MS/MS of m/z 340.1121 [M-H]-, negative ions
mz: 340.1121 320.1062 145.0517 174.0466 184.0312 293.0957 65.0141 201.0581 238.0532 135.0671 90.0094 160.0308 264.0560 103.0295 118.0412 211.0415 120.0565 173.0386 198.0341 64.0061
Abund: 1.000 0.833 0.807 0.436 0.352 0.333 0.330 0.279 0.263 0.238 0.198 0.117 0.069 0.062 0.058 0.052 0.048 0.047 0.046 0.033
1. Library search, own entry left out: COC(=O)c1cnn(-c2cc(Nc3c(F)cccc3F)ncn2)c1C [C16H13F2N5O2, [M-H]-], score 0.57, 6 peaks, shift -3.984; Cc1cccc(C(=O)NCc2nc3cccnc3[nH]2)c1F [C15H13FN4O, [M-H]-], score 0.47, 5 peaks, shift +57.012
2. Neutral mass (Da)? 341.1200
3. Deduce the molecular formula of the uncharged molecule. C16H13F2N7
4. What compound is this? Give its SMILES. c1(-n2nc(CC)c(C#N)c2N)cc(Nc2c(F)cccc2F)ncn1
5. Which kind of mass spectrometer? Orbitrap ID-X
6. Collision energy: merged NCE 20/30/60
